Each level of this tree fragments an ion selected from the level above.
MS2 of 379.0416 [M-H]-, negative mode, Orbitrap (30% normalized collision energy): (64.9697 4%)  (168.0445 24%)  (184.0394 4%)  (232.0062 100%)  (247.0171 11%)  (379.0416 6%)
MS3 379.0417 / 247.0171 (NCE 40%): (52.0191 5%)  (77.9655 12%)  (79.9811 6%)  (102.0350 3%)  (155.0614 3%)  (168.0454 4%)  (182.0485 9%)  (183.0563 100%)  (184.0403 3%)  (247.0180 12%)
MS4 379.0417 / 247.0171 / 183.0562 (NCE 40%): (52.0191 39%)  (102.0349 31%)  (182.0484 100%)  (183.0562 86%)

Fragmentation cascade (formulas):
C16H15N2O5S2-, minus C5H8O2S gives C11H7N2O3S-
{"formula": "C16H16N2O5S2", "smiles": "CSCCC(NS(=O)(=O)c1ccc2c3c(cccc13)C(=O)N2)C(=O)O"}
